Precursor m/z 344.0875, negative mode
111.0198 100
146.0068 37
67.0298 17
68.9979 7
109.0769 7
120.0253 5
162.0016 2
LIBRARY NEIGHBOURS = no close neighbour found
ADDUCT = [M-H]-
FORMULA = C17H16FN3O2S
PRECURSOR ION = C17H15FN3O2S-
SMILES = S(Cc1cc(C#N)ccc1F)c1nc(O)cc(=O)n1C1CCCC1
INSTRUMENT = Orbitrap ID-X
COLLISION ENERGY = NCE 60%
